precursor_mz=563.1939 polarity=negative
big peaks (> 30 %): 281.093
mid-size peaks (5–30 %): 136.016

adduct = [2M-H]-
neutral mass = 282.1004
formula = C16H14N2O3
fragments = 281.093 C16H13N2O3-
instrument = Bruker timsTOF Pro 2
collision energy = 40 eV
ccs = 230.9
